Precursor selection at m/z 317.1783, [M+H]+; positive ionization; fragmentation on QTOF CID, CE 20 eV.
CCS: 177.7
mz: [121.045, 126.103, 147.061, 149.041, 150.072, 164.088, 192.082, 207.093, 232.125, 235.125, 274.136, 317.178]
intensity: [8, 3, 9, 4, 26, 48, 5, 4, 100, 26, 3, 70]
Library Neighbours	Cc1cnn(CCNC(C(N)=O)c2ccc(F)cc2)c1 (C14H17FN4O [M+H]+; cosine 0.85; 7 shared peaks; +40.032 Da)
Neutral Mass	316.1699
Formula	C17H21FN4O
Precursor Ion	C17H22FN4O+
Smiles	Cc1cnn(CCNC(C(=O)NC2CC2)c2ccc(F)cc2)c1
Name	N-cyclopropyl-2-(4-fluorophenyl)-2-{[2-(4-methyl-1H-pyrazol-1-yl)ethyl]amino}acetamide
